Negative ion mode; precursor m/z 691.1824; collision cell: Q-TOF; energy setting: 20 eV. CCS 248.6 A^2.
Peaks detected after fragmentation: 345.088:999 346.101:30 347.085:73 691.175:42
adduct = [2M-H]-
neutral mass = 346.0945
formula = C15H15ClN6O2
rdbe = 11
